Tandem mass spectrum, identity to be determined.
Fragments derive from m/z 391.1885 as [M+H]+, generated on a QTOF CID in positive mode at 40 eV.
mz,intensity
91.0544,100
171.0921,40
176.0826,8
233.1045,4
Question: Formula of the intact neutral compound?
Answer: C21H22N6O2
Question: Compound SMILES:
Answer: C(c1ccc(CNC(=O)c2cc(N3CCNC(=O)C3)ccn2)cc1)n1ccnc1
